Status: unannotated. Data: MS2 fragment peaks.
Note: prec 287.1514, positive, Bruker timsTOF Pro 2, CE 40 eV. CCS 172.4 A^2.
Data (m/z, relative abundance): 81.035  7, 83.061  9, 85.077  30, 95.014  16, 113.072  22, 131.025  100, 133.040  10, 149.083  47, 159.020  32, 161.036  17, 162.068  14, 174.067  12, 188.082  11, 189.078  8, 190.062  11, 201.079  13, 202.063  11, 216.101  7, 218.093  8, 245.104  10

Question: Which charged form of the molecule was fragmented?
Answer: [M+H]+
Question: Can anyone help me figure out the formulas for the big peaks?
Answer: 159.020 C8H3N2O2+, 149.083 C7H9N4+, 131.025 C7H3N2O+
Question: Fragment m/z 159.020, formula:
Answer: C8H3N2O2+
Question: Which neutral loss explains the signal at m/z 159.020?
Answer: C7H16N2
Question: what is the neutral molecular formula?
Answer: C15H18N4O2
Question: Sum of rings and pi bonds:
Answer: 9
Question: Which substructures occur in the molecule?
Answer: tertiary amine; aniline nitrogen; nitrile; piperazine; furan
Question: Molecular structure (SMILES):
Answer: C(#N)c1nc(-c2ccco2)oc1N1CCN(C(C)C)CC1
